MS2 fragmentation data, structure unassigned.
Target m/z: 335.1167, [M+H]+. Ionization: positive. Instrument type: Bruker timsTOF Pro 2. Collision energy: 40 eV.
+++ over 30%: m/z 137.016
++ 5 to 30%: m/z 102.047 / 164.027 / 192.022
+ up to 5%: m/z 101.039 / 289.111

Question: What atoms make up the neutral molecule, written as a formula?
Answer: C17H19ClN2O3
Question: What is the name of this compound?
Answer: rac-(2R,6R)-1-{[2-(3-chlorophenyl)-1,3-oxazol-4-yl]methyl}-6-methylpiperidine-2-carboxylic acid
Question: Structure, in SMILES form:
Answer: CC1CCCC(C(=O)O)N1Cc1coc(-c2cccc(Cl)c2)n1
